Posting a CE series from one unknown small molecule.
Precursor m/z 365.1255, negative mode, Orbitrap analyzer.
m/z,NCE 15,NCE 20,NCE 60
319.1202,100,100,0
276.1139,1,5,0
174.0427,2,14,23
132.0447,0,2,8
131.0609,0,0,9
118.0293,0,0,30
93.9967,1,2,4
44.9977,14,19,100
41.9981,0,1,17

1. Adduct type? [M+HCOO]-
2. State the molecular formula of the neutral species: C18H16N4O2
3. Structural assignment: Cn1c(CNC(=O)Cc2noc3ccccc23)nc2ccccc21
